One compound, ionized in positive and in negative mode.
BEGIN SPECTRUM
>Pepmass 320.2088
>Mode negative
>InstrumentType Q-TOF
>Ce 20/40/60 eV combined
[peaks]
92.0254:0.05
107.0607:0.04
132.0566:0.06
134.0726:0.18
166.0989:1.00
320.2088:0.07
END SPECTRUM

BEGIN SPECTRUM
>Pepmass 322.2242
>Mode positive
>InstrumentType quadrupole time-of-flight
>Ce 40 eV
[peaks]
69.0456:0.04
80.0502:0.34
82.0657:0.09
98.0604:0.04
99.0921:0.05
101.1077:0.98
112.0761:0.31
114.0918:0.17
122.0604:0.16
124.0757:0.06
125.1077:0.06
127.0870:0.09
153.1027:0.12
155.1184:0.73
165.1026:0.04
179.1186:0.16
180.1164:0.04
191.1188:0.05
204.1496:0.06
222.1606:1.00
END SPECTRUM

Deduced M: 321.2161 from 320.2088 as [M-H]-, 321.2169 from 322.2242 as [M+H]+.
Q: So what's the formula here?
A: C16H27N5O2
Q: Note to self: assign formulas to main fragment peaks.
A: from the [M+H]+ precursor, 222.1606 C12H20N3O+; 155.1184 C8H15N2O+; 112.0761 C6H10NO+; 101.1077 C5H13N2+; 80.0502 C5H6N+
Q: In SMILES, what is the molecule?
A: COC1CC(c2ncc[nH]2)N(CCC(=O)N2CCN(C)CC2)C1
Q: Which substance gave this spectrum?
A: 3-[(4R)-2-(1H-imidazol-2-yl)-4-methoxypyrrolidin-1-yl]-1-(4-methylpiperazin-1-yl)propan-1-one
